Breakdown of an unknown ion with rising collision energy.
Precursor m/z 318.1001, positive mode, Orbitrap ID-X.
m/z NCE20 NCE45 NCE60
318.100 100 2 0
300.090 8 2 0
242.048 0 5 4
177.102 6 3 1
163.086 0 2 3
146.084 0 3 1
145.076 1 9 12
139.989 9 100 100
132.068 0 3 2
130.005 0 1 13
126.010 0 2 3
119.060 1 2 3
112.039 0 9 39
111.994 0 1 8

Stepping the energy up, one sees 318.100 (C16H17ClN3O2+) lose its lead to 139.989 (C6H3ClNO+).
- Anyone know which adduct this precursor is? [M+H]+
- Assign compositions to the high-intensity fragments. 145.076 C9H9N2+; 139.989 C6H3ClNO+
- Which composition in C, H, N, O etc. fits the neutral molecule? C16H16ClN3O2
- Assigned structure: O=C(Nc1ccccc1N1CCOCC1)c1cccnc1Cl
